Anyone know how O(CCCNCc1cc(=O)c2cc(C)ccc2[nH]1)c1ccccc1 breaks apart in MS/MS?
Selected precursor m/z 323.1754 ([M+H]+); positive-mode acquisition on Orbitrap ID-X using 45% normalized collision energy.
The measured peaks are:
strong (>30%): 172.0758
medium (5-30%): 190.0863 187.0867 160.0757 144.0808
weak (<5%): 266.1178 201.1023 173.0836 44.0495
